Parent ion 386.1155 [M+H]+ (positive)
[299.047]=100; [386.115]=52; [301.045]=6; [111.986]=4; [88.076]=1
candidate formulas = C12H21F5NO5P (+1.2 ppm), C19H16FN3O5 (+2.1 ppm), C17H18F3N3O2S (+2.7 ppm); 139 CHNOPSFCl formulas within 10 ppm
formula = C17H18F3N3O2S
precursor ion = C17H19F3N3O2S+
rdbe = 9
smiles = O=C(NCC(c1ccc(C(F)(F)F)cc1)N1CCOCC1)c1cscn1
instrument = Bruker timsTOF Pro 2
collision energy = 20 eV
ccs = 187.1
